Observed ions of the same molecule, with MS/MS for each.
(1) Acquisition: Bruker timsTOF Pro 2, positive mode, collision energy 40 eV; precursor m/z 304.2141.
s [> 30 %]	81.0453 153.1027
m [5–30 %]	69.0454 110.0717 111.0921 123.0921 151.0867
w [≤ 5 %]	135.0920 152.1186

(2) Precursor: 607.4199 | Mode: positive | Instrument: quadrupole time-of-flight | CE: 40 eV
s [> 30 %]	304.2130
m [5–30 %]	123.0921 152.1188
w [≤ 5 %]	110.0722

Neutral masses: 303.2068 from 304.2141 as [M+H]+; 303.2063 from 607.4199 as [2M+H]+.
What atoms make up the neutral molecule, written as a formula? C16H25N5O
What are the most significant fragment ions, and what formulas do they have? from the [2M+H]+ precursor, 304.2130 C16H26N5O+, 152.1188 C8H14N3+, 123.0921 C7H11N2+, 110.0722 C5H8N3+
What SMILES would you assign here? CC(C)n1cncc1CNCC1CCCOC1c1cn[nH]c1
Proper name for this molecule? {[1-(propan-2-yl)-1H-imidazol-5-yl]methyl}({[(2R,3S)-2-(1H-pyrazol-4-yl)oxan-3-yl]methyl})amine
